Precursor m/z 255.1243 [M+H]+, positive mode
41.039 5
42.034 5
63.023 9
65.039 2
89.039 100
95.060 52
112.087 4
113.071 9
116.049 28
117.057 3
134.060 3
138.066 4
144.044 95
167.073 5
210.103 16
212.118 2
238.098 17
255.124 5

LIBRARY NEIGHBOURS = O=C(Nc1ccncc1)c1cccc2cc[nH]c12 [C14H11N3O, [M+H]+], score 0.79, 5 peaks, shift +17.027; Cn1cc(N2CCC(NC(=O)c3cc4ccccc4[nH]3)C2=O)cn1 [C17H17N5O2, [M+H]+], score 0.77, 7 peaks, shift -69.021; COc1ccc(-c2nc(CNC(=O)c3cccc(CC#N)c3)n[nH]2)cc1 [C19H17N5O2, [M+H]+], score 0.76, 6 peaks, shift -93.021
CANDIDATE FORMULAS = C6H16ClFN8 (-0.1 ppm), C14H14N4O (+1.0 ppm), C11H23FOS2 (-1.6 ppm), C10H19FO6 (+1.8 ppm), C11H15FN4O2 (-3.5 ppm); 6 CHNOPSFCl formulas within 5 ppm
FORMULA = C14H14N4O
PRECURSOR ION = C14H15N4O+
FRAGMENTS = 238.098 C14H12N3O+, 144.044 C9H6NO+, 138.066 C6H8N3O+, 116.049 C8H6N+, 112.087 C5H10N3+, 95.060 C5H7N2+, 42.034 C2H4N+
NEUTRAL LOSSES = H3N (ammonia) to 238.098
SMILES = c1cccc2[nH]c(C(=O)NCc3cc(C)[nH]n3)cc12
INSTRUMENT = Orbitrap ID-X, MSn scans merged into one pseudo-MS2
COLLISION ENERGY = NCE 20/30/40/60 merged
